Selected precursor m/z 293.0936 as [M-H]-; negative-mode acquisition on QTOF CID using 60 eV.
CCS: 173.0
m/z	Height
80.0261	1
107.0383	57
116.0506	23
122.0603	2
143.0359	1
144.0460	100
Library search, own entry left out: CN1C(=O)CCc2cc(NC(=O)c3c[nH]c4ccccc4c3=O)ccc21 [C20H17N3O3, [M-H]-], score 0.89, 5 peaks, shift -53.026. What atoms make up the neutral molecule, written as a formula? C17H14N2O3. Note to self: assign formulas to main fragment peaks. 144.0460 C9H6NO-, 116.0506 C8H6N-, 107.0383 C6H5NO-. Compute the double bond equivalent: 12. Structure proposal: c1ccc(NC(=O)c2c[nH]c(=O)c3ccccc23)cc1OC. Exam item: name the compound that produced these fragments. N-(3-methoxyphenyl)-1-oxo-1,2-dihydroisoquinoline-4-carboxamide.
